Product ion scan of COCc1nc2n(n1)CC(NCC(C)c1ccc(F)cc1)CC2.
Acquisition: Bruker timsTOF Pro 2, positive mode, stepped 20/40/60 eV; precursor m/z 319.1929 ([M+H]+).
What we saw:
287.1671  100 C16H20FN4+ | 319.1934  60 C17H24FN4O+ | 232.1251  32 | 109.0455  21 C7H6F+
96.0563  16 | 267.1611  14 | 270.1411  13 C16H17FN3+ | 122.0718  7 C6H8N3+
148.0562  4 C9H7FN+ | 95.0611  4 | 137.0769  3 C9H10F+ | 244.1247  3 C14H15FN3+
134.0719  3 | 166.1008  3 | 149.0773  3 C10H10F+ | 204.0934  2
CCS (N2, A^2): 168.2
